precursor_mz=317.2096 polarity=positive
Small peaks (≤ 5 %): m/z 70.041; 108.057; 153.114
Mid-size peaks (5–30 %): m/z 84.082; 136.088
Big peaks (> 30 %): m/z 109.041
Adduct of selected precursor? [M+H]+. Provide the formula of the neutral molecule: C16H24N6O. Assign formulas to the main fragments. 136.088 C7H10N3+, 109.041 C5H5N2O+, 84.082 C5H10N+. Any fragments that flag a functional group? 84.082 = tetrahydropyridinium (piperidine type). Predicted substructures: amide, piperidine, pyrazole. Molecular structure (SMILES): C1CCCN(C(=O)c2cc(C)n(C(C)(C)C)n2)C1c1nc[nH]n1. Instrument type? Bruker timsTOF Pro 2. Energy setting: 60 eV. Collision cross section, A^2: 178.2.
